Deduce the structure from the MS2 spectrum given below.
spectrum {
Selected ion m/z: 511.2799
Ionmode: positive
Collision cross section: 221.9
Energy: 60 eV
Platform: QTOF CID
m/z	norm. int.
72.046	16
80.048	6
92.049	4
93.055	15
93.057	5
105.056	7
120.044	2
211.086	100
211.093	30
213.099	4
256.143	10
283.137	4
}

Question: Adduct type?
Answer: [2M+H]+
Question: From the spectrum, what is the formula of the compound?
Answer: C15H17N3O
Question: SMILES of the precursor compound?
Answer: c1cc(CNc2ccc(C(=O)N(C)C)cc2)ccn1
